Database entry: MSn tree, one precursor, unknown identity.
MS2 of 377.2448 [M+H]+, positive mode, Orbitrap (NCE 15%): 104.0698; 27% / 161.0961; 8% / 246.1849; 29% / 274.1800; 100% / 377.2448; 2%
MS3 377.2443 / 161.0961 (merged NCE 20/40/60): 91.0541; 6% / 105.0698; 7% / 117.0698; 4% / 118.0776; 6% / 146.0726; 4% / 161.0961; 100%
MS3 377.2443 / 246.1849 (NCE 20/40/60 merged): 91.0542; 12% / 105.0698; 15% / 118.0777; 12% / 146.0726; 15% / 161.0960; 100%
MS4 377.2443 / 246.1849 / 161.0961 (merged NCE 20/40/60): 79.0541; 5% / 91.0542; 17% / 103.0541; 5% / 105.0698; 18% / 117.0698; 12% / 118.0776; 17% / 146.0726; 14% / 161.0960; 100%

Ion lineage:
C21H33N2O4+, minus C10H20N2O3 gives C11H13O+
C21H33N2O4+, minus C5H9NO3 gives C16H24NO+, minus C5H11N gives C11H13O+
Formula: C21H32N2O4
Smiles: COC(=O)CCNC(=O)C(CC(C)C)NC(=O)c1ccc(C(C)(C)C)cc1
